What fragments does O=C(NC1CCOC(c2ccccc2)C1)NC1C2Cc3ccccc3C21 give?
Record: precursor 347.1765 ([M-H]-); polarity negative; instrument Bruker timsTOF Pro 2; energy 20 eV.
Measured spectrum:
Tall, over 30%: [144.0804 [C10H10N-] 219.1136 [C12H15N2O2-] 347.1760 [C22H23N2O2-]]
Medium, 5 to 30%: [189.1017 [C11H13N2O-] 219.1178]
